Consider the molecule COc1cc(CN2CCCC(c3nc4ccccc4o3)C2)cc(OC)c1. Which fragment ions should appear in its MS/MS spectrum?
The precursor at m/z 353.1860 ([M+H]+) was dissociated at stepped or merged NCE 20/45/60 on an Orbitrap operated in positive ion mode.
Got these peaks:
big peaks [>30%] | 151.0752 [C9H11O2+], 353.1858 [C21H25N2O3+]
mid-size peaks [5-30%] | 91.0539 [C7H7+], 95.0488 [C6H7O+], 121.0646 [C8H9O+]
small peaks [<5%] | 108.0567 [C7H8O+], 146.0599 [C9H8NO+]
